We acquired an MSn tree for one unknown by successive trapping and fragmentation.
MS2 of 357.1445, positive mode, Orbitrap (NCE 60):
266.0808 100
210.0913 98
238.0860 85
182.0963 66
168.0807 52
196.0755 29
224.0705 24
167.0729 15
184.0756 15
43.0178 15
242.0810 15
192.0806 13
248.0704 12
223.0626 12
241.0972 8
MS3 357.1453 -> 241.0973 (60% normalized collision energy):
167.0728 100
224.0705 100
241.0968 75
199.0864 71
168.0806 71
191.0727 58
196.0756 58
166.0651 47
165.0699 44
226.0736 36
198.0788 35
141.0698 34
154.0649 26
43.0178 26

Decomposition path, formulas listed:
C19H21N2O5+ -(C5H8O3)-> C14H13N2O2+
Adduct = [M+H]+
Formula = C19H20N2O5
Smiles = CCOC(=O)C1=C(N)OC(C)=C(C(C)=O)C12C(=O)N(C)c1ccccc12
